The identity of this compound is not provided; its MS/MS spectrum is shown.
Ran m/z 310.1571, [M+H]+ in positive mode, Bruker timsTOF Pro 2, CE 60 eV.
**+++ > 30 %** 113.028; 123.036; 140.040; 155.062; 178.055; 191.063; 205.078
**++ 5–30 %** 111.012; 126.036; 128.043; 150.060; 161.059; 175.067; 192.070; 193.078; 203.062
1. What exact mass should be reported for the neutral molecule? 309.1489
2. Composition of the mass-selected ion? C15H21FN3O3+
3. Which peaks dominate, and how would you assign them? 178.055 C9H7FN2O+; 155.062 C7H8FN2O+; 140.040 C6H5FN2O+
4. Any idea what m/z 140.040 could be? C6H5FN2O+
5. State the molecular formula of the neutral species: C15H20FN3O3
6. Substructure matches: amide, methoxy, aniline nitrogen, pyridine, pyrrolidine, aryl fluoride
7. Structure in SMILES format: CNC(=O)C12CCOCC1CN(c1nc(OC)ccc1F)C2
8. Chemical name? (3aR,7aR)-2-(3-fluoro-6-methoxypyridin-2-yl)-N-methyl-octahydropyrano[3,4-c]pyrrole-7a-carboxamide
